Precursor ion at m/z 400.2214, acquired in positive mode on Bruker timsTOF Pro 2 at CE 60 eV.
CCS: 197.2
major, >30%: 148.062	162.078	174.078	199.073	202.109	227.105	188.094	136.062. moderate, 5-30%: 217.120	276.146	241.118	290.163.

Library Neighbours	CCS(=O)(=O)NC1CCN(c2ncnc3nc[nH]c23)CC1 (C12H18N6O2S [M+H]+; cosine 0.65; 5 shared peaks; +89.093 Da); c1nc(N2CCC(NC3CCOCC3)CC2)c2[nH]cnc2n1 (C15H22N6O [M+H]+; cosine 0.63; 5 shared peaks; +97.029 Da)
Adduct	[M+H]+
Formula	C18H25N9O2
Smiles	OCC1(Cn2cnc3c(N4CCCC(c5nnn[nH]5)C4)ncnc32)CCOCC1
